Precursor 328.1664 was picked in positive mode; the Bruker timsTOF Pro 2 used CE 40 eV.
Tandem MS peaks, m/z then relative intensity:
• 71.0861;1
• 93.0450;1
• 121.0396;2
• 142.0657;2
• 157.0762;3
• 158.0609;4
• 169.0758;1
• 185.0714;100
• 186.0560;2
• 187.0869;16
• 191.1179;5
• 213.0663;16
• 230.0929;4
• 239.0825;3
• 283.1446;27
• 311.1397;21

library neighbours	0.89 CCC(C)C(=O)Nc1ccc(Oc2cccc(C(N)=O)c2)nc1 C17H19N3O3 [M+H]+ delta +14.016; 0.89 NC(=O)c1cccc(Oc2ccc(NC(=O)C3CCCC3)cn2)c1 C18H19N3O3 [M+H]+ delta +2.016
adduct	[M+H]+
neutral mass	327.1583
candidate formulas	C15H28ClF2NS (-2.4 ppm), C18H21N3O3 (+2.5 ppm), C13H30ClN3S2 (+6.6 ppm), C15H22F5NO (-9.3 ppm), C11H26N3O6P (+9.8 ppm); 36 CHNOPSFCl formulas within 10 ppm
formula	C18H21N3O3
neutral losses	H3N (ammonia) to 311.1397; CH3NO (formamide (or NH3 + CO)) to 283.1446
smiles	CCC(CC)C(=O)Nc1ccc(Oc2cccc(C(N)=O)c2)nc1
name	3-{[5-(2-ethylbutanamido)pyridin-2-yl]oxy}benzamide
